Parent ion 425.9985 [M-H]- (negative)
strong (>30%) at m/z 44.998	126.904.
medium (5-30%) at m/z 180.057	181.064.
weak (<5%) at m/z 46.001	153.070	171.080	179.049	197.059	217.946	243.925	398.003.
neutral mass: 427.0069
formula: C20H14INO2
fragments: 181.064 C13H9O-, 180.057 C13H8O-, 126.904 I-
rdbe: 14
groups: lactam; alcohol; benzene ring
smiles: O=C1c2ccccc2C(O)(c2ccccc2)N1c1ccc(I)cc1
name: 3-hydroxy-2-(4-iodophenyl)-3-phenyl-1-isoindolinone
instrument: Orbitrap ID-X
collision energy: NCE 45
